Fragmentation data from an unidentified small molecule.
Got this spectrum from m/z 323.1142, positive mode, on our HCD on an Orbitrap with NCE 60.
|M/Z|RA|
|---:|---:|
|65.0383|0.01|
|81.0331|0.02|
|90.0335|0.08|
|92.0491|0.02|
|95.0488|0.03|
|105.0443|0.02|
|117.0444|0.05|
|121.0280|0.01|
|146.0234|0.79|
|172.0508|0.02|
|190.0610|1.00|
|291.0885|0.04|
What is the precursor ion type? [M+H]+. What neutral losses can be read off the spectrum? CH4O (methanol) to 291.0885. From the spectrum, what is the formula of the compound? C17H14N4O3. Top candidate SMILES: COC(=O)c1ccccc1NC(=O)c1ncn(-c2ccccc2)n1.
